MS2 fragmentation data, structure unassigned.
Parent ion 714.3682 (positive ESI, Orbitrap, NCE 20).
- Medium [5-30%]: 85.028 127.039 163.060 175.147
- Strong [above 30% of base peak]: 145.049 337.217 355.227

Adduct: [M+NH4]+
Formula: C35H52O14
Smiles: CC12CCC(OC3OC(CO)C(O)C(OC4OC(CO)C(O)C(O)C4O)C3O)CC1=CCC1C2CCC2(C)C(=C3COC(=O)C3)CCC12O
